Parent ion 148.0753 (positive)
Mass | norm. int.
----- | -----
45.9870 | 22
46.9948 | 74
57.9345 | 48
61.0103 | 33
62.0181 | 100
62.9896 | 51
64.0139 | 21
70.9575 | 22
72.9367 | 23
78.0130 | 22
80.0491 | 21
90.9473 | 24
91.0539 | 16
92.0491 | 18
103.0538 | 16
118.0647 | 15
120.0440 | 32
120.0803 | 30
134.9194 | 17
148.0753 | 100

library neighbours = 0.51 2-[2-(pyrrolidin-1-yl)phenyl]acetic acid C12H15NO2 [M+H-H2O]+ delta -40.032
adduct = [M+H-H2O]+
neutral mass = 165.0790
candidate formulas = C9H11NO2 (-2.4 ppm), C4H12ClN5 (+2.8 ppm)
formula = C9H11NO2
smiles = O=C(O)c1ccn2c1CCCC2
name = 5,6,7,8-tetrahydroindolizine-1-carboxylic acid
instrument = Orbitrap ID-X
collision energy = 45% (normalized)
